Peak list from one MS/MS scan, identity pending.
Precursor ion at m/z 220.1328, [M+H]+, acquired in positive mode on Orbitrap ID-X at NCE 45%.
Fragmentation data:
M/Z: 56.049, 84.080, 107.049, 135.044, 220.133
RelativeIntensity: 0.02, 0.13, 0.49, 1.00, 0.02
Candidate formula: C13H17NO2
Structural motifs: carboxylic acid, tertiary amine, benzene ring, piperidine
SMILES: O=C(O)c1ccc(CN2CCCCC2)cc1
Name: 4-(piperidin-1-ylmethyl)benzoic acid
